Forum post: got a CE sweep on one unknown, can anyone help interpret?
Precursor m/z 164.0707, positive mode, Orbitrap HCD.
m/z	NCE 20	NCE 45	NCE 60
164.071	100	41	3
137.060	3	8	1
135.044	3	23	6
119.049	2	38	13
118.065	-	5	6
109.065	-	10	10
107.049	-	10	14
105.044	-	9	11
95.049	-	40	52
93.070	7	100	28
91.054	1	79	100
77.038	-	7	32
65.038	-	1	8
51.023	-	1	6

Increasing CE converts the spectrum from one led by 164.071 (C9H10NO2+) to one led by 91.054 (C7H7+).
Question: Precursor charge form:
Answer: [M+H]+
Question: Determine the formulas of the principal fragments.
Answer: 135.044 C8H7O2+; 119.049 C8H7O+; 109.065 C7H9O+; 107.049 C7H7O+; 95.049 C6H7O+; 93.070 C7H9+; 91.054 C7H7+; 77.038 C6H5+
Question: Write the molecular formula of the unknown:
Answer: C9H9NO2
Question: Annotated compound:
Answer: Isoindoline-5-carboxylic acid
Question: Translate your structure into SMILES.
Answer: O=C(O)c1ccc2c(c1)CNC2
